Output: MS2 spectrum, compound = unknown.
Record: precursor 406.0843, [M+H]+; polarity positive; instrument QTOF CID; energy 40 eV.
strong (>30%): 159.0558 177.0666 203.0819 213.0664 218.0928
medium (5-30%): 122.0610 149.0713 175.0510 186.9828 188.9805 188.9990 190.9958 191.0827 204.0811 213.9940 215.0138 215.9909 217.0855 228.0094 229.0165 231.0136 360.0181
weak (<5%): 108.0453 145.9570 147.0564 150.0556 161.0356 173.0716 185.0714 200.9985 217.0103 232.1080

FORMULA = C18H17Cl2N5O2
SMILES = Cc1cc(C(=O)N2CCN(c3ncc(Cl)cc3Cl)CC2)c2c(C)noc2n1
